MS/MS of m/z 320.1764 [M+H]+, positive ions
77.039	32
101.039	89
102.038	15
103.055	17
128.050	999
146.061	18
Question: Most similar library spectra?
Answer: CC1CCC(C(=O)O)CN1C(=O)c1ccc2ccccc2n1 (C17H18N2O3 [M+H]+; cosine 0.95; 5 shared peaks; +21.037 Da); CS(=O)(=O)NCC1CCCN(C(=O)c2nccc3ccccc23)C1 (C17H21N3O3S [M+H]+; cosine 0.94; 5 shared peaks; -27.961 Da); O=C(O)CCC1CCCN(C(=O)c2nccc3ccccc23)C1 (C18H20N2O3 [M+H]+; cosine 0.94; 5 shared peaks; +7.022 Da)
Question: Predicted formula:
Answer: C20H21N3O
Question: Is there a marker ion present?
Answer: 77.039 = phenyl
Question: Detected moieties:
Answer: amide; tertiary amine; benzene ring; pyridine
Question: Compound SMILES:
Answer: CN(C)C(CNC(=O)c1nccc2ccccc12)c1ccccc1
Question: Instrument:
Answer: Bruker timsTOF Pro 2
Question: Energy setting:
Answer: 60 eV
Question: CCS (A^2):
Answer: 179.3
